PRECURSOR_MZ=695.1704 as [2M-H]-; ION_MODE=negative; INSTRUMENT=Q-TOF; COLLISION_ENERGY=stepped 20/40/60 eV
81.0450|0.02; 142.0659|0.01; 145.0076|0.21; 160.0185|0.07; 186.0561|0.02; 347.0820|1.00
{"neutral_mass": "348.0892", "formula": "C15H16N4O4S", "fragments": "347.0820 C15H15N4O4S-; 160.0185 C4H6N3O2S-; 145.0076 C4H5N2O2S-", "smiles": "Cn1nccc1S(=O)(=O)NC(Cc1c[nH]c2ccccc12)C(=O)O"}
